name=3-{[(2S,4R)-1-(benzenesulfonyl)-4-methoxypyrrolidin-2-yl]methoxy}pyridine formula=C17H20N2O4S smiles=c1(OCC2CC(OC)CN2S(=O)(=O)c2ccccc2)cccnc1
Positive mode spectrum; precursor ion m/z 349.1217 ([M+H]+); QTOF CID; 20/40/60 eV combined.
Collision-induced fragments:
BIG PEAKS at m/z 254.085 [C12H16NO3S+]	349.123 [C17H21N2O4S+]	113.084 [C6H11NO+]	98.061 [C5H8NO+]	77.039 [C6H5+].
MID-SIZE PEAKS at m/z 236.038 [C11H10NO3S+]	222.059 [C11H12NO2S+]	96.045 [C5H6NO+]	80.050 [C5H6N+]	128.071 [C6H10NO2+]	82.066 [C5H8N+]	141.001 [C6H5O2S+]	112.076 [C6H10NO+]	83.074 [C5H9N+]	125.006 [C6H5OS+]	68.050 [C4H6N+].
Ion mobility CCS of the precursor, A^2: 173.6
